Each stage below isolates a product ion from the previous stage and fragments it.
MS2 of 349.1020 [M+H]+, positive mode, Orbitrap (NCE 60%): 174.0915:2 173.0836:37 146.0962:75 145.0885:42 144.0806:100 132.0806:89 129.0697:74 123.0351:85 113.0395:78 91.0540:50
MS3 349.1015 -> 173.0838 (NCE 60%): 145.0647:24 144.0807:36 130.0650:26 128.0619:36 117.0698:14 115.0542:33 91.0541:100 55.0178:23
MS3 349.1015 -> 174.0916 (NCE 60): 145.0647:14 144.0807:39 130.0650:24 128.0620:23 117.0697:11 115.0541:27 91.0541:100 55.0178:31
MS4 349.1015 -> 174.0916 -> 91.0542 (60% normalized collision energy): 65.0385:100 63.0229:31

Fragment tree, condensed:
C17H18FN2O3S+ -(C6H7FNO2S)-> C11H11NO+
C17H18FN2O3S+ -(C6H6FNO2S)-> C11H12NO+ -(C4H5NO)-> C7H7+
1. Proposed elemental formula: C17H17FN2O3S
2. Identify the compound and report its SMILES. O=C1CCC(NS(=O)(=O)c2ccc(F)cc2)C(c2ccccc2)N1
